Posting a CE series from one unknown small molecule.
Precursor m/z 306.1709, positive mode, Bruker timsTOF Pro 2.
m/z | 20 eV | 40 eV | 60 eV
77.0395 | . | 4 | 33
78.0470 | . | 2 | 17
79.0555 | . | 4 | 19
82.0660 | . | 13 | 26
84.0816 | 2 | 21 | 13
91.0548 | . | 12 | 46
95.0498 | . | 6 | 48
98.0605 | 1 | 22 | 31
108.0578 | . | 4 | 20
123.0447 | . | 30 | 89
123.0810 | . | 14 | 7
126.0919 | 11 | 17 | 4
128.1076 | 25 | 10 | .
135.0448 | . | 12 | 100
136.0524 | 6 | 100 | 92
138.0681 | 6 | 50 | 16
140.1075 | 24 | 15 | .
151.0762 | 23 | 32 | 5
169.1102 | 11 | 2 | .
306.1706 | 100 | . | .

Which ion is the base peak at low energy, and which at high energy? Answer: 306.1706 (C17H24NO4+) and 135.0448 (C8H7O2+), respectively.
Give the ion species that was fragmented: [M+H]+
Top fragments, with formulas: 169.1102 C9H15NO2+, 151.0762 C9H11O2+, 140.1075 C8H14NO+, 138.0681 C8H10O2+, 136.0524 C8H8O2+, 135.0448 C8H7O2+, 128.1076 C7H14NO+, 126.0919 C7H12NO+
What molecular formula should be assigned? C17H23NO4
Structure, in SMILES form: Cc1ccc(OCC(=O)N2CCOC(C3CC3)C2)c(OC)c1
